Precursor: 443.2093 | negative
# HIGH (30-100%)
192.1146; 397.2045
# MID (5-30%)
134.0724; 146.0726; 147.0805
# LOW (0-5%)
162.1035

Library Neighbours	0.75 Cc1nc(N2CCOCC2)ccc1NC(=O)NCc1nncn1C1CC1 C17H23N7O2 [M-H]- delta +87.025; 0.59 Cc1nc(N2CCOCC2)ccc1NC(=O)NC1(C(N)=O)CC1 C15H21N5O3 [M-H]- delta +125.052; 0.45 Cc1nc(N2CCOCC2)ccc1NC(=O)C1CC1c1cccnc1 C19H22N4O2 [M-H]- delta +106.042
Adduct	[M+HCOO]-
Neutral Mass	398.2118
Candidate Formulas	C21H31FO6 (+1.6 ppm), C22H27FN4O2 (-1.8 ppm), C19H31ClN4O3 (+6.6 ppm); 69 CHNOPSFCl formulas within 10 ppm
Formula	C22H27FN4O2
Precursor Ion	C23H28FN4O4-
Fragments	397.2045 C22H26FN4O2-; 192.1146 C10H14N3O-; 146.0726 C8H8N3-; 134.0724 C7H8N3-
Smiles	Cc1nc(N2CCOCC2)ccc1NC(=O)NC1(c2ccc(F)cc2)CCCC1
Instrument	Bruker timsTOF Pro 2
Collision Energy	20/40/60 eV combined
Ccs	216.4
